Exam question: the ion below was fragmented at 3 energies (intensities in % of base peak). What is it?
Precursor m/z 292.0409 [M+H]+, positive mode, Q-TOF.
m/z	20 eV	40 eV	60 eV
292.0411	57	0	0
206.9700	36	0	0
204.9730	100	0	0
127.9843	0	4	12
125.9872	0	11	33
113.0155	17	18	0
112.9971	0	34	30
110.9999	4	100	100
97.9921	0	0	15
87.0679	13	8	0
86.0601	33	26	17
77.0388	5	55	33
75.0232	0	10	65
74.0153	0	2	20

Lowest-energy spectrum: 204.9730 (C7H6ClO3S+) on top. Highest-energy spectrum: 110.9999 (C6H4Cl+) on top.
FRAGMENTS: 204.9730 C7H6ClO3S+, 113.0155 C6H6Cl+, 110.9999 C6H4Cl+, 87.0679 C4H9NO+, 86.0601 C4H8NO+, 77.0388 C6H5+, 75.0232 C6H3+, 74.0153 C6H2+
FORMULA: C11H14ClNO4S
SMILES: c1c(Cl)ccc(OC)c1S(=O)(=O)N1CCOCC1
